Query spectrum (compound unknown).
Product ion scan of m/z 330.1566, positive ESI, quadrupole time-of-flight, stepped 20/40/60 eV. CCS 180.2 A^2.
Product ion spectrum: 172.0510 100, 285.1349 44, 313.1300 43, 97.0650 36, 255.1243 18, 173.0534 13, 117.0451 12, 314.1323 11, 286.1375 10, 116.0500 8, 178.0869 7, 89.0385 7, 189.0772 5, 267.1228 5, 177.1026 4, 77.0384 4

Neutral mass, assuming [M+H]+: 330.1566 - 1.0073 = 329.1493 Da.
Mass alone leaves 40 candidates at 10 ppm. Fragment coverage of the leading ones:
C8H21ClFN9O2 +0.7 ppm, 80%
C16H19N5O3 +1.6 ppm, 88%
C10H20N9O2P +4.8 ppm, 63%
The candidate C16H19N5O3 wins on explained fragment intensity; error +1.6 ppm, RDBE 10.
Consistent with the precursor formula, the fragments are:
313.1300 C16H17N4O3+, loss of ammonia (H3N)
285.1349 C15H17N4O2+, loss of formamide (or NH3 + CO) (CH3NO)
255.1243 C14H15N4O+, loss of C2H5NO2
172.0510 C9H6N3O+, loss of C7H14N2O2
97.0650 C6H9O+, loss of C10H11N5O2
Fragment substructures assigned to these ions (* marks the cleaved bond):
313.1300 *C(=O)C1(CNC(=O)c2cnn(-c3ccccc3)n2)CCOCC1
285.1349 *C1(CNC(=O)c2cnn(-c3ccccc3)n2)CCOCC1
172.0510 *C(=O)c1cnn(-c2ccccc2)n1
97.0650 *CC1(*)CCOCC1
Result: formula C16H19N5O3, SMILES NC(=O)C1(CNC(=O)c2cnn(-c3ccccc3)n2)CCOCC1
